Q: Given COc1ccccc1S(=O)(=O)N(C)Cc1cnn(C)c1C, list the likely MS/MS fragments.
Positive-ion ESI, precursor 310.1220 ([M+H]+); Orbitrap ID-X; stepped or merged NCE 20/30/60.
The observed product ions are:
214.053:100[C9H12NO3S+] 171.011:80[C7H7O3S+] 109.076:60[C6H9N2+] 189.021:40 95.049:33[C6H7O+] 79.054:22[C6H7+] 82.065:14 110.084:12[C6H10N2+] 77.038:11[C6H5+] 310.122:11[C14H20N3O3S+] 105.044:6[C6H5N2+] 123.044:5 68.049:5 56.049:5 95.060:5[C5H7N2+] 138.102:4[C7H12N3+]
